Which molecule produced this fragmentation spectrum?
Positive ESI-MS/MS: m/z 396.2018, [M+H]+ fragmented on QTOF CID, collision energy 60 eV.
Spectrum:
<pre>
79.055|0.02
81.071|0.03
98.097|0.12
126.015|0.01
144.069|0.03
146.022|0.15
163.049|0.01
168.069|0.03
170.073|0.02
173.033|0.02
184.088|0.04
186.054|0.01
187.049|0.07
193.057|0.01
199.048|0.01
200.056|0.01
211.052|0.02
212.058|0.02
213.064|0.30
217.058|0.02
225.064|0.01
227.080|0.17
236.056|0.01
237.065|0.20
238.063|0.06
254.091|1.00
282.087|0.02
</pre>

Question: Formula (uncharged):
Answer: C19H24F3N5O
Question: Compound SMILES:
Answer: Cc1nn(-c2ccc(C(F)(F)F)cn2)c(C)c1CC(=O)N1CCCCC1CN
